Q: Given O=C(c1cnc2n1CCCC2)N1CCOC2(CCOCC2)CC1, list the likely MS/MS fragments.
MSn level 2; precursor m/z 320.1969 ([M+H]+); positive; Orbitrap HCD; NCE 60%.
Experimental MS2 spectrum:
mid, 5–30 %:
81.0699 [C6H9+]; 122.0840 [C7H10N2+]; 136.0997; 151.0868 [C8H11N2O+]; 210.1240 [C10H16N3O2+]
high, > 30 %:
56.0495 [C3H6N+]; 100.0393 [C4H6NO2+]; 123.0917 [C7H11N2+]; 149.0711 [C8H9N2O+]; 167.0818; 290.1869 [C16H24N3O2+]; 320.1973 [C17H26N3O3+]
